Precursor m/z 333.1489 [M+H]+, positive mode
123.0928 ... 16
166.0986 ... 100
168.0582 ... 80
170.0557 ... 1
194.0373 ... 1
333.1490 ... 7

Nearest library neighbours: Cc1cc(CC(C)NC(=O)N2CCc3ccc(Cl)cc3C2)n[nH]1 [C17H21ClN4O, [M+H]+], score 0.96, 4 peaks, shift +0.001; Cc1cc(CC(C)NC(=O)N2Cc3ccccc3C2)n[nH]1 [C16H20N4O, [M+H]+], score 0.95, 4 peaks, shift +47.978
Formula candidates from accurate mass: C17H21ClN4O (+3.7 ppm), C12H26FO7P (+4.8 ppm), C10H18ClFN10 (+8.4 ppm); 58 CHNOPSFCl formulas within 10 ppm
Empirical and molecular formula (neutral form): C17H21ClN4O
Assigned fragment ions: 168.0582 C9H11ClN+; 123.0928 C7H11N2+
Structure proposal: Cc1cc(CC(C)NC(=O)N2CCc3c(Cl)cccc3C2)n[nH]1
MS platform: Bruker timsTOF Pro 2
Energy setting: 20 eV
CCS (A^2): 182.7
